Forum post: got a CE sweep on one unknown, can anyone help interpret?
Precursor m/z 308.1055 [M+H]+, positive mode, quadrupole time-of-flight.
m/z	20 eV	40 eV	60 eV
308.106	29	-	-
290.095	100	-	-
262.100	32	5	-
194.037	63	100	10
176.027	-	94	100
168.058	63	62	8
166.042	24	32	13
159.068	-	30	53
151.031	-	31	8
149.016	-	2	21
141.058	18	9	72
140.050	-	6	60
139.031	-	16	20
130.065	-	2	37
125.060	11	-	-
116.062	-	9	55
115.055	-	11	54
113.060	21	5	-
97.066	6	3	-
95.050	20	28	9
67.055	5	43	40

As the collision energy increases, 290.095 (C16H17ClNO2+) gives way to 176.027 (C10H7ClN+) as the dominant ion.
Write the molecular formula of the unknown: C16H18ClNO3. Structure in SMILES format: O=C(O)C1(C(=O)N2CCc3ccc(Cl)cc3C2)CCCC1.
